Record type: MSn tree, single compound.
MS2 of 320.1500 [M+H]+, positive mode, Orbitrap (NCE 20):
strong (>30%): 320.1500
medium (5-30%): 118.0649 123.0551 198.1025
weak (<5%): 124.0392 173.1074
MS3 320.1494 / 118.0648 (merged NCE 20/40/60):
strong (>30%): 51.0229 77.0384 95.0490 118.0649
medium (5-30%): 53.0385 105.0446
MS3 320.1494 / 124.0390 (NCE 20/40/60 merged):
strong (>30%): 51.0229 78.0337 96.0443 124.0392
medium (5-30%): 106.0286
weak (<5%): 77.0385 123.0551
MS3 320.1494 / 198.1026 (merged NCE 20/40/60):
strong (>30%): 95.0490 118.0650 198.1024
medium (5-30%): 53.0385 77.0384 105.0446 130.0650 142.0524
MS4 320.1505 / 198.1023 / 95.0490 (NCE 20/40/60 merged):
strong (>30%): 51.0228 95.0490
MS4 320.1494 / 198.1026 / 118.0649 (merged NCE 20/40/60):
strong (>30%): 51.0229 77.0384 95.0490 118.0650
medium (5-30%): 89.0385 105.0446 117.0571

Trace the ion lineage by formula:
C18H18N5O+, minus C6H6N2O gives C12H12N3+
formula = C18H17N5O
smiles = Cc1nn(-c2ccccc2)c(C)c1C=NNC(=O)c1ccccn1
